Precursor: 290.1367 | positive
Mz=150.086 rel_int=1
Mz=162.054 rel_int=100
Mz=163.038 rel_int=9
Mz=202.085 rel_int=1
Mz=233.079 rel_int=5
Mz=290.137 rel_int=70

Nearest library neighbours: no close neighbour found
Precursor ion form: [M+Na]+
Which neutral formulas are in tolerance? C14H21NO4 (+1.6 ppm), C11H22FNO5 (-2.7 ppm), C15H22FNS (+6.7 ppm), C7H18FN7O3 (+7.4 ppm); 11 CHNOPSFCl formulas within 10 ppm
Chemical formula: C14H21NO4
Q: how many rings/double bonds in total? 5
Annotated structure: CCc1ccc(C(=O)NC(C)(C)C(C)(C)C(=O)O)o1
Best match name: 3-[(5-ethylfuran-2-yl)formamido]-2,2,3-trimethylbutanoic acid
Instrument: Bruker timsTOF Pro 2
Collision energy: 20 eV
CCS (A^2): 173.0
